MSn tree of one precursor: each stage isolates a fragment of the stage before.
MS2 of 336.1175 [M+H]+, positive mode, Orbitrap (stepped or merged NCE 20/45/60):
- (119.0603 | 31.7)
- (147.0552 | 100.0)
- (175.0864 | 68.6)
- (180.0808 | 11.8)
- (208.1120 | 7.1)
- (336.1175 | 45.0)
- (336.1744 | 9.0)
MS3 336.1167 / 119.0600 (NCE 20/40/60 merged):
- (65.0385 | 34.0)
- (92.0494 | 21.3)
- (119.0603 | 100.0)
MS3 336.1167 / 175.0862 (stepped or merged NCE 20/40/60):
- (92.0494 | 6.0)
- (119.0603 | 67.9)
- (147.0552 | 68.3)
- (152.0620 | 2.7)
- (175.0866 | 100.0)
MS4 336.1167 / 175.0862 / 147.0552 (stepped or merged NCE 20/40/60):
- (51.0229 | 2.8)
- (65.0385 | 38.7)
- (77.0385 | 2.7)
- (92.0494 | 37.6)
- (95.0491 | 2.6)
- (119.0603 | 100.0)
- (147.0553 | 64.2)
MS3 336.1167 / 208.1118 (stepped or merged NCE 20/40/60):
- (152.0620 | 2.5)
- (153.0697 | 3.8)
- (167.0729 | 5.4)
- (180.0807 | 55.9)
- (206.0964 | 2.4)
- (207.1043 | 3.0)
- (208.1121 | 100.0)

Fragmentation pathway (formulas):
C19H18N3OS+, minus C12H11NOS gives C7H7N2+
C19H18N3OS+, minus C9H7NS gives C10H11N2O+, minus C2H4 gives C8H7N2O+
{"formula": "C19H17N3OS", "smiles": "O=c1[nH]c2ccccc2n1CCCSc1cccc2cccnc12", "name": "1-[3-(quinolin-8-ylsulfanyl)propyl]-2,3-dihydro-1H-1,3-benzodiazol-2-one"}
